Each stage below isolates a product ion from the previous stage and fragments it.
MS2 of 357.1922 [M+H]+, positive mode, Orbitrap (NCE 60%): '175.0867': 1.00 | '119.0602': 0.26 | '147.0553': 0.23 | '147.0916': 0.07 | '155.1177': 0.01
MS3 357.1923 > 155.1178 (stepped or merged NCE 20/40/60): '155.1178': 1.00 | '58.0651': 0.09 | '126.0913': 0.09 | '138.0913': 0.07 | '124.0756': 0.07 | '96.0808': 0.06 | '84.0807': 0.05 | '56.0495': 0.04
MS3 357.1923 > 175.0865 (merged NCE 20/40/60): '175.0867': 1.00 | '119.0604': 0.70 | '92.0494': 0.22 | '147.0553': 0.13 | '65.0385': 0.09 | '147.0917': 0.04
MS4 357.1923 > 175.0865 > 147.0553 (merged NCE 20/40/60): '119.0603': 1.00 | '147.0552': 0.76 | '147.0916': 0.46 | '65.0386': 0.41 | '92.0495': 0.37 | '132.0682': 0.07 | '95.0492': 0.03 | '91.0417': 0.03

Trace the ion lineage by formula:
C19H25N4O3+ -(C11H10N2O2)-> C8H15N2O+
C19H25N4O3+ -(C9H14N2O2)-> C10H11N2O+ -(C2H4)-> C8H7N2O+
Deduce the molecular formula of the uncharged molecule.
C19H24N4O3
Translate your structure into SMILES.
CCn1c(=O)n(CC(=O)N2CCCC3C(=O)N(C)CC32)c2ccccc21
